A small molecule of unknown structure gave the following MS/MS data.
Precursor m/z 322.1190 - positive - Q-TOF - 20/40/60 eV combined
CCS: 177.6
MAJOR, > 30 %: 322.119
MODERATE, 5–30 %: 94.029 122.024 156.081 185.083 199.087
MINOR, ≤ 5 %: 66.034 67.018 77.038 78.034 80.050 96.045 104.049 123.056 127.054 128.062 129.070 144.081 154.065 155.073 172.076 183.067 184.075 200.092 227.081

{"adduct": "[M+H]+", "neutral_mass": "321.1113", "precursor_ion": "C18H16N3O3+", "fragments": "156.081 C11H10N+; 122.024 C6H4NO2+; 94.029 C5H4NO+", "diagnostic_ions": "77.038 = phenyl", "formula": "C18H15N3O3", "rdbe": "13", "groups": "amide; benzene ring; pyridine", "smiles": "O=C(NCc1ccnc(Oc2ccccc2)c1)c1cc[nH]c(=O)c1"}
